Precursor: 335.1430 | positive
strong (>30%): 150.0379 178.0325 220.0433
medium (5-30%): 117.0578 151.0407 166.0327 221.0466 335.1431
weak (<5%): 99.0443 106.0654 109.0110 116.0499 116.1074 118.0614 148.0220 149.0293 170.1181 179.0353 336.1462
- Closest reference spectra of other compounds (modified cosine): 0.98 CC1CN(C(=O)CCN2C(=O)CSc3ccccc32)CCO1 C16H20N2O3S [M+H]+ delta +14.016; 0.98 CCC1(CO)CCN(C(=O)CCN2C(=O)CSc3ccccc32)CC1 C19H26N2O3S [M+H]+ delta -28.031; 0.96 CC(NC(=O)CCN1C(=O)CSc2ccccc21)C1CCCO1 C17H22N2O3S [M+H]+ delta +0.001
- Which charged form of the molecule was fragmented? [M+H]+
- Formula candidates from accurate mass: C17H22N2O3S (+1.8 ppm), C12H17F3N6O2 (-2.3 ppm), C14H26N2O3S2 (-8.3 ppm); 63 CHNOPSFCl formulas within 10 ppm
- Molecular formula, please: C17H22N2O3S
- Which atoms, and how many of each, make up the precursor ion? C17H23N2O3S+
- Which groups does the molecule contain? amide, lactam, thioether, benzene ring, morpholine
- Structure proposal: CCC1CN(C(=O)CCN2C(=O)CSc3ccccc32)CCO1
- Which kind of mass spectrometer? Bruker timsTOF Pro 2
- Collision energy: stepped 20/40/60 eV
- CCS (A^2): 178.5
